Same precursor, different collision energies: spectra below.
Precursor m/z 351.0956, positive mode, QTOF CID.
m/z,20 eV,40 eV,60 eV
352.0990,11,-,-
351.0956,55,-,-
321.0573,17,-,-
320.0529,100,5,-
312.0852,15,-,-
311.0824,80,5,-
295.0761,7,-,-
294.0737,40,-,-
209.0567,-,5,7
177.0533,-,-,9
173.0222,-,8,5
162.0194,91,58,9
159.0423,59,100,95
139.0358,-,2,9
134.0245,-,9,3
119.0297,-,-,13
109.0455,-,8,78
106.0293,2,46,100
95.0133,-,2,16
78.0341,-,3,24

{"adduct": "[M+H]+", "fragments": "320.0529 C16H9F3NO3+, 311.0824 C17H12FN2O3+, 162.0194 C8H4NO3+, 159.0423 C8H6F3+", "formula": "C17H13F3N2O3", "smiles": "CN(Cc1cccc(C(F)(F)F)c1)C(=O)c1ncoc1-c1ccco1"}
